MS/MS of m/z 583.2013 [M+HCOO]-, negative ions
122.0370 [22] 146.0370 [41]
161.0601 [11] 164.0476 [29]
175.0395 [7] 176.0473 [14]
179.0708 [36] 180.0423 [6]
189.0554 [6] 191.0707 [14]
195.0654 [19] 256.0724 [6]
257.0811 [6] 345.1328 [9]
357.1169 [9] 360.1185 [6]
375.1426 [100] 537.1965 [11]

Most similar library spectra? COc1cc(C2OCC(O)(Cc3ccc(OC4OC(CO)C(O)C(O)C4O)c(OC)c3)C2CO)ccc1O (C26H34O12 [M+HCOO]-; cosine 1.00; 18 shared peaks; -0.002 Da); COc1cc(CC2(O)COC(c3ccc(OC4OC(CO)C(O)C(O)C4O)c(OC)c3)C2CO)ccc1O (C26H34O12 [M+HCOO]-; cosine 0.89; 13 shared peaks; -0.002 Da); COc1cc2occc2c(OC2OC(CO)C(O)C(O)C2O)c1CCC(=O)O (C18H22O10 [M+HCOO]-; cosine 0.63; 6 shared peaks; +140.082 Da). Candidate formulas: C24H35F4N2O3PS (-2.1 ppm), C21H40ClFO10S (+3.0 ppm), C26H34O12 (-3.6 ppm), C30H35ClN2O3S (-4.8 ppm), C17H29F6N8O3P (+4.9 ppm); 229 CHNOPSFCl formulas within 5 ppm. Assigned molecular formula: C26H34O12. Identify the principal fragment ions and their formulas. 375.1426 C20H23O7-; 179.0708 C10H11O3-; 146.0370 C9H6O2-. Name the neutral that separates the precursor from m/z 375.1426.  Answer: C7H12O7. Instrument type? Orbitrap ID-X. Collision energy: stepped or merged NCE 15/20/60.
